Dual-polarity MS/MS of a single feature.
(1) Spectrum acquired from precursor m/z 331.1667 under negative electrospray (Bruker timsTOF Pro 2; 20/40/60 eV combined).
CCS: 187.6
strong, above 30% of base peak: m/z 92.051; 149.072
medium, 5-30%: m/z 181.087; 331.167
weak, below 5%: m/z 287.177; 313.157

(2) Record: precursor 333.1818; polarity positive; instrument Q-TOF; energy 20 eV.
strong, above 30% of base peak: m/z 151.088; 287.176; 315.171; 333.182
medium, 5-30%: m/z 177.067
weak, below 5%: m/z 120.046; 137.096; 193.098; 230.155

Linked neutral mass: 332.1740 from 331.1667 as [M-H]-, 332.1745 from 333.1818 as [M+H]+
1. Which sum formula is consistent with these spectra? C18H24N2O4
2. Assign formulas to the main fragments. from the [M-H]- precursor, 313.157 C18H21N2O3-, 287.177 C17H23N2O2-, 181.087 C10H13O3-, 149.072 C8H9N2O-, 92.051 C6H6N-
3. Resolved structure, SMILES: CNC(=O)c1ccc(NC(=O)CC2(C(=O)O)CCCCCC2)cc1
